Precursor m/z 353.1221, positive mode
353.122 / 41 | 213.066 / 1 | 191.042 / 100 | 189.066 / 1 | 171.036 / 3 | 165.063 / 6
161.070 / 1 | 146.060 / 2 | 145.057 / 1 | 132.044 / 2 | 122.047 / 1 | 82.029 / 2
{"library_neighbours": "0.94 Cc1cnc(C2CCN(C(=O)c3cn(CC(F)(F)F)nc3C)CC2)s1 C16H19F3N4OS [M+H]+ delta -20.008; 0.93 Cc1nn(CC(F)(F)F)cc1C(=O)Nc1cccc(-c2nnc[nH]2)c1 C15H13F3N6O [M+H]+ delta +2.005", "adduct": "[M+H]+", "neutral_mass": "352.1147", "formula": "C16H15F3N4O2", "fragments": "191.042 C7H6F3N2O+, 171.036 C7H5F2N2O+, 165.063 C6H8F3N2+", "smiles": "Cc1nn(CC(F)(F)F)cc1C(=O)Nc1ccc2c(c1)C(=O)NCC2", "instrument": "Orbitrap ID-X", "collision_energy": "merged NCE 20/45/60"}
